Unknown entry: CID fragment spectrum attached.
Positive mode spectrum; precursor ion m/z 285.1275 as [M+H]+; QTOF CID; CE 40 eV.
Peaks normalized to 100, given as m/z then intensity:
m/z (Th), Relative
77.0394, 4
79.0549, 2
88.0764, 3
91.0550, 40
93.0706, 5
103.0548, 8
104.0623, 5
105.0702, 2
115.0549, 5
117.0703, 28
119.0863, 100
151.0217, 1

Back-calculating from [M+H]+, 285.1275 - 1.0073 yields a neutral mass of 284.1202 Da.
Accurate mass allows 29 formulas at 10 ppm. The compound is C13H20N2O3S (+2.7 ppm, 5 rings plus double bonds).
Peak-by-peak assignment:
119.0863 C9H11+, loss of C4H10N2O3S
117.0703 C9H9+, loss of C4H12N2O3S
104.0623 C8H8+, loss of C5H13N2O3S
103.0548 C8H7+, loss of C5H14N2O3S
91.0550 C7H7+, loss of C6H14N2O3S; benzyl/tropylium
Substructure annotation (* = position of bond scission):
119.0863 *CCc1ccccc1C
117.0703 *CCc1ccccc1C
104.0623 *Cc1ccccc1C
103.0548 *Cc1ccccc1C
Everything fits c1ccc(C)c(CCNS(=O)(=O)N2CCOCC2)c1, a C13H20N2O3S molecule.
